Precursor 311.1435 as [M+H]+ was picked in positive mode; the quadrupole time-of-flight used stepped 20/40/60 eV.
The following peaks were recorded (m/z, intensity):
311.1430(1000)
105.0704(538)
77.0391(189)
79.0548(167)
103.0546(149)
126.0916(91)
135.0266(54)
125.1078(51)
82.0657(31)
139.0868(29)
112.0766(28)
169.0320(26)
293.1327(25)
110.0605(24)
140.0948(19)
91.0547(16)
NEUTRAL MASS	310.1351
FRAGMENTS	126.0916 C7H12NO+, 105.0704 C8H9+, 103.0546 C8H7+, 79.0548 C6H7+, 77.0391 C6H5+
FORMULA	C15H22N2O3S
SMILES	CCc1ccccc1S(=O)(=O)NCC1CCN(C)C(=O)C1
